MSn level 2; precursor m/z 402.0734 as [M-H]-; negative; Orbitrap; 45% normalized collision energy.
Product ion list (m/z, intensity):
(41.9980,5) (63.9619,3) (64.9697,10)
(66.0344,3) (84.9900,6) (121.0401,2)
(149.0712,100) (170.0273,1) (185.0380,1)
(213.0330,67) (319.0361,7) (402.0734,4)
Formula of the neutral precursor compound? C16H16F3N3O4S
Structure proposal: FC(F)(F)Oc1ccc(CNS(=O)(=O)c2cc3n(c2)CCCNC3=O)cc1
Library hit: 1-OXO-N-{[4-(TRIFLUOROMETHOXY)PHENYL]METHYL}-1H,2H,3H,4H,5H-PYRROLO[1,2-A][1,4]DIAZEPINE-8-SULFONAMIDE
